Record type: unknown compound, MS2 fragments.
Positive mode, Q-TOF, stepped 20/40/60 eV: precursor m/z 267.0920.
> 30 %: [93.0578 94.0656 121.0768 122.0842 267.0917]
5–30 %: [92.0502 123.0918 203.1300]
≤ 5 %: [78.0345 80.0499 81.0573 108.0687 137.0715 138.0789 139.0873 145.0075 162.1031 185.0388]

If [M+H]+ is correct, the neutral compound is 267.0920 - 1.0073 = 266.0847 Da.
Got 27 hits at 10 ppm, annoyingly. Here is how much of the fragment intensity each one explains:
C8H15FN4O3S -0.6 ppm, 100%
C9H19N2O3PS -2.5 ppm, 99%
C11H14N4O2S +3.7 ppm, 100%
C8H12F2N4O4 +7.8 ppm, 96%
Tie-break: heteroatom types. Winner C11H14N4O2S (+3.7 ppm, RDBE 7); runner-up C8H15FN4O3S needs more element kinds.
Identify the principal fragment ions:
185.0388 C7H9N2O2S+, loss of C4H6N2
145.0075 C4H5N2O2S+, loss of C7H10N2
123.0918 C7H11N2+, loss of C4H4N2O2S
122.0842 C7H10N2+, loss of C4H5N2O2S
121.0768 C7H9N2+, loss of C4H6N2O2S
94.0656 C6H8N+, loss of C5H7N3O2S
93.0578 C6H7N+, loss of C5H8N3O2S
92.0502 C6H6N+, loss of C5H9N3O2S
Putative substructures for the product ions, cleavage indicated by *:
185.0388 *S(=O)(=O)N(C)c1cccc(C)n1
145.0075 *S(=O)(=O)c1cnc(C)[nH]1
123.0918 *N(C)c1cccc(C)n1
122.0842 *N(C)c1cccc(C)n1
The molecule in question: N,2-dimethyl-N-(6-methylpyridin-2-yl)-1H-imidazole-5-sulfonamide (C11H14N4O2S), SMILES c1(N(C)S(=O)(=O)c2cnc(C)[nH]2)cccc(C)n1.
